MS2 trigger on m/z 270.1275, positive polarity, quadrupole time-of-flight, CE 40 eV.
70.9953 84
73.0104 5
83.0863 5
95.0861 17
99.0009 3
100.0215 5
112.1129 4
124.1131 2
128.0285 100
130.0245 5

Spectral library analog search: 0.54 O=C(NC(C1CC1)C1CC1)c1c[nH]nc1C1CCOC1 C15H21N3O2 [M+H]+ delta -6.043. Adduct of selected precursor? [M+H]+. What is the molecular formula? C12H19N3O2S. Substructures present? ester, methoxy, secondary amine. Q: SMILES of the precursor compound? COC(=O)C1(CNCc2csnn2)CCCCC1.
